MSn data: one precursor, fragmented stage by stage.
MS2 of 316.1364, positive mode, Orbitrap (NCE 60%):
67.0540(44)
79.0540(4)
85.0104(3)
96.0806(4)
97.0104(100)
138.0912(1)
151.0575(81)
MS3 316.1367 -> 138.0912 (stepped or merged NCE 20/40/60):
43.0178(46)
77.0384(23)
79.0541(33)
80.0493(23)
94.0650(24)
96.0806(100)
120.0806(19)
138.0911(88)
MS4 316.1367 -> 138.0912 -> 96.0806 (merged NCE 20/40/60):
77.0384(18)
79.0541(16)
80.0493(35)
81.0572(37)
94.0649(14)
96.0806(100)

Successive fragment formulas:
C18H22NO2S+ -(C10H10OS)-> C8H12NO+ -(C2H2O)-> C6H10N+
ADDUCT	[M+H-H2O]+
FORMULA	C18H23NO3S
SMILES	C1(C(=O)NCC(O)c2cc(C)oc2C)(c2cccs2)CCCC1
